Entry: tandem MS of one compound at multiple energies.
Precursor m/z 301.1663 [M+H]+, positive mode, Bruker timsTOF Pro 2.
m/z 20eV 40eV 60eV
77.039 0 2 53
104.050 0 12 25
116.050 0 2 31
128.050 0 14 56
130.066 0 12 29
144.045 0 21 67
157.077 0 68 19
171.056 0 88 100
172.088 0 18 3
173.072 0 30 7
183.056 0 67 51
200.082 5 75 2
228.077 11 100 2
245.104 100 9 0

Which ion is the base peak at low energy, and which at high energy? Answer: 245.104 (C12H13N4O2+) and 171.056 (C10H7N2O+), respectively.
Q: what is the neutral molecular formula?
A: C16H20N4O2
Q: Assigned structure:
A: CC(C)(C)NC(=O)Cn1cc(C(N)=O)c(-c2ccccc2)n1
